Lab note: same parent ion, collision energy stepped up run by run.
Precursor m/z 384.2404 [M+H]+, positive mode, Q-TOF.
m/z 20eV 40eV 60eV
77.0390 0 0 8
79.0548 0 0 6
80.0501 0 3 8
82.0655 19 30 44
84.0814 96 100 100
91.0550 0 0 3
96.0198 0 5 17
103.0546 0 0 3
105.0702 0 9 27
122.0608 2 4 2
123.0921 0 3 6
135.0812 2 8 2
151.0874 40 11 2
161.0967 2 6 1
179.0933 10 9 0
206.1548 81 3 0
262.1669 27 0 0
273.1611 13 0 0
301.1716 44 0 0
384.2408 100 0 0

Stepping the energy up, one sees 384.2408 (C21H30N5O2+) lose its lead to 84.0814 (C5H10N+).
Main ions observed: 262.1669 C13H20N5O+, 206.1548 C13H20NO+, 105.0702 C8H9+, 96.0198 C3H2N3O+, 84.0814 C5H10N+, 82.0655 C5H8N+. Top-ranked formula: C21H29N5O2. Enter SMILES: Cc1cccc(C)c1OC1CCN(C(=O)c2cn(C3CCNCC3)nn2)CC1.
